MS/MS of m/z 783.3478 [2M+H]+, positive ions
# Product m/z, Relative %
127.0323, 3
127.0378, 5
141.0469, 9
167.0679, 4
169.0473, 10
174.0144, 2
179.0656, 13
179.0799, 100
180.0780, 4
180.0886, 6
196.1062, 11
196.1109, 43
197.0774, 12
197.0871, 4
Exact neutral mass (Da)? 391.1707. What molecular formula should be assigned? C20H23F2N3O3. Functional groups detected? amide, benzene ring, pyrazole, aryl fluoride. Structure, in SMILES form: CC1Cc2c(C(=O)NC3(c4ccc(F)cc4F)CCOCC3)n[nH]c2C(C)O1. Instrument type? Bruker timsTOF Pro 2. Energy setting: 60 eV. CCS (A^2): 283.3.
